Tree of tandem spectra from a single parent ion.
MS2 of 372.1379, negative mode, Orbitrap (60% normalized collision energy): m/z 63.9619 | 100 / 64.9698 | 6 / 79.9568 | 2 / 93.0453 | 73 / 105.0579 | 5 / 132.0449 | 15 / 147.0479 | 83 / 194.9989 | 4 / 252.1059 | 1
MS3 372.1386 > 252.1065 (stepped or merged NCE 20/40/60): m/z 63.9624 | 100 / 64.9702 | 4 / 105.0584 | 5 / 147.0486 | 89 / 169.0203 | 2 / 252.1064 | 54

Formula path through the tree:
C19H22N3O3S- -(C6H4N2O)-> C13H18NO2S-
ADDUCT: [M-H]-
FORMULA: C19H23N3O3S
SMILES: O=C(Nc1cccnc1)Nc1cccc(CS(=O)(=O)C2CCCCC2)c1
